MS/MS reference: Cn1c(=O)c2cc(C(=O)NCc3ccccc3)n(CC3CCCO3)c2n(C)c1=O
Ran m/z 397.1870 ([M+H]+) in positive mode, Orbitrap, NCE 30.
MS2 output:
| m/z | rel. int. | ion |
|---|---|---|
| 85.0647 | 2 | C5H9O+ |
| 91.0541 | 4 | C7H7+ |
| 108.0806 | 4 | C7H10N+ |
| 207.1128 | 8 |  |
| 224.0665 | 4 |  |
| 264.1342 | 100 | C13H18N3O3+ |
| 290.1138 | 13 | C14H16N3O4+ |
| 329.0953 | 6 |  |
| 397.1869 | 11 | C21H25N4O4+ |
